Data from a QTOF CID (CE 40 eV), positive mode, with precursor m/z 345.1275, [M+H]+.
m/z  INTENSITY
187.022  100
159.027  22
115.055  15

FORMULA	C18H20N2O3S
GROUPS	amide; alcohol; benzene ring; piperazine; thiophene
SMILES	CC(O)C(=O)N1CCN(C(=O)c2cscc2-c2ccccc2)CC1
